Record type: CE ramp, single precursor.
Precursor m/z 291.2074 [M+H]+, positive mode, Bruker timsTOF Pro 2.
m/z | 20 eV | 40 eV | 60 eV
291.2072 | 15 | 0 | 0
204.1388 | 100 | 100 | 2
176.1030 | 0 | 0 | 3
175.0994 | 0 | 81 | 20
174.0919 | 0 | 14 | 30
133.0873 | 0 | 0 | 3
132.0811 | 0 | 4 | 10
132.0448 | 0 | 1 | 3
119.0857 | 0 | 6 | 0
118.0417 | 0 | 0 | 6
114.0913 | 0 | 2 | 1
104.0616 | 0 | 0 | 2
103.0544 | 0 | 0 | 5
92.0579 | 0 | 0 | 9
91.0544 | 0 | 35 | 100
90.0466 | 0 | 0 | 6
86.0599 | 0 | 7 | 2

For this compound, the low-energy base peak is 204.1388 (C13H18NO+) and the high-energy base peak is 91.0544 (C7H7+).
fragments: 204.1388 C13H18NO+; 175.0994 C11H13NO+; 174.0919 C11H12NO+; 91.0544 C7H7+
formula: C17H26N2O2
smiles: C(C)C(C(=O)N(C)CCN1CCOCC1)c1ccccc1
